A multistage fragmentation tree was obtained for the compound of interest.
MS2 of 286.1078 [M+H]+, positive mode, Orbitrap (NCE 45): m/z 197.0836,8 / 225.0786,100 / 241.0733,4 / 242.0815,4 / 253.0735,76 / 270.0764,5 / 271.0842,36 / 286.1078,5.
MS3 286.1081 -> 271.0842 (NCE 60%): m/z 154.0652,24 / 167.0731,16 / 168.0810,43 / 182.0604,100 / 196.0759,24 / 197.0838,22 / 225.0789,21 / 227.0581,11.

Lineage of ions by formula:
C16H16NO4+ -(CH3)-> C15H13NO4+
What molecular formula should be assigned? C16H15NO4. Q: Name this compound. 1,3-dimethoxy-2-hydroxy-10-methyl-9(10h)-acridinone. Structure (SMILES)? COc1cc2c(c(OC)c1O)c(=O)c1ccccc1n2C.
